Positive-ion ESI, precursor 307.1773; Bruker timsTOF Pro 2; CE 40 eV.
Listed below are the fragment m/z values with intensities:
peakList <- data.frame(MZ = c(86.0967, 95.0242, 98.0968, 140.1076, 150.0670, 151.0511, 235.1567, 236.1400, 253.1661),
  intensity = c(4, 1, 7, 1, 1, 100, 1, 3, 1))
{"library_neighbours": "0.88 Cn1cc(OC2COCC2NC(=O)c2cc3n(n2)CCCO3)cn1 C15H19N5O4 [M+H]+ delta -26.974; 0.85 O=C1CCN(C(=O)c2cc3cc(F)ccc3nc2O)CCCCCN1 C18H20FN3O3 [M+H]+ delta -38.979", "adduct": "[M+H]+", "formula": "C15H22N4O3", "rdbe": "7", "groups": "amide; lactam; pyrazole", "smiles": "O=C1CCN(C(=O)c2cc3n(n2)CCCO3)CCCCCN1", "name": "5-{5H,6H,7H-pyrazolo[3,2-b][1,3]oxazine-2-carbonyl}-1,5-diazecan-2-one"}
